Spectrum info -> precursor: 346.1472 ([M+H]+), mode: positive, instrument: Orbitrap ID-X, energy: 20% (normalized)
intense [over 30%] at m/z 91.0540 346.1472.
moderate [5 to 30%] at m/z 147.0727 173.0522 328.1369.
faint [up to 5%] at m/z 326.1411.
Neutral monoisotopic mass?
345.1401
Which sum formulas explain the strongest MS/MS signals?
328.1369 C17H16F2N5+, 326.1411 C17H17FN5O+, 173.0522 C7H7F2N2O+, 147.0727 C6H9F2N2+, 91.0540 C7H7+
Which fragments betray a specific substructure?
91.0540 = benzyl/tropylium
Give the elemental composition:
C17H17F2N5O
Rings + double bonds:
11
Identify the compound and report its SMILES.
Cc1nn(C(F)F)c(C)c1C(=O)Nc1ccn(Cc2ccccc2)n1
